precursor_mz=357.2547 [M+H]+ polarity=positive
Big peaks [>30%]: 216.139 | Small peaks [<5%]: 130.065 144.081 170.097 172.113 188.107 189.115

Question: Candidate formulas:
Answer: C19H33FN2O3 (-0.3 ppm), C22H32N2O2 (+2.9 ppm), C11H32N8O5 (-6.0 ppm), C17H32F4N2O (+6.6 ppm), C27H32 (-8.4 ppm); 21 CHNOPSFCl formulas within 10 ppm
Question: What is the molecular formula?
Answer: C22H32N2O2
Question: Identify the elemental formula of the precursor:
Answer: C22H33N2O2+
Question: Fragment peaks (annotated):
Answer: 216.139 C14H18NO+
Question: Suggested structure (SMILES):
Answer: C1(C)CCC(NC(=O)C(C)N2CC3(CCOCC3)c3ccccc32)CC1
Question: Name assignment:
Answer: 2-{1,2-dihydrospiro[indole-3,4'-oxan]-1-yl}-N-(4-methylcyclohexyl)propanamide
Question: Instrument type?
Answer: Bruker timsTOF Pro 2
Question: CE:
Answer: 40 eV
Question: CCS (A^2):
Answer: 195.6
